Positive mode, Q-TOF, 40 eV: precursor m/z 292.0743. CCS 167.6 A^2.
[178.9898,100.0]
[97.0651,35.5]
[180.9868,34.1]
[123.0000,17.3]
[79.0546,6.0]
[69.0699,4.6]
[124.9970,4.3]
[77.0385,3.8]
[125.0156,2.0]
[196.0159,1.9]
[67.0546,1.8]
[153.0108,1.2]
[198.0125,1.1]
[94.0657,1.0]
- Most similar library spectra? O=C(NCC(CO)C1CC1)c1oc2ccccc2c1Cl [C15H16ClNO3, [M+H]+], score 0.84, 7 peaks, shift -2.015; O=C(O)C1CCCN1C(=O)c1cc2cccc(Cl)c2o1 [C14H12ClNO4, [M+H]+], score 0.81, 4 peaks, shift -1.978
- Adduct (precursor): [M+H-CH3OH]+
- Which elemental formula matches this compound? C16H18ClNO4
- Formula, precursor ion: C15H15ClNO3+
- Ring/double-bond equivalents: 8
- SMILES: COC1(CNC(=O)c2cc3cc(Cl)ccc3o2)CCOCC1
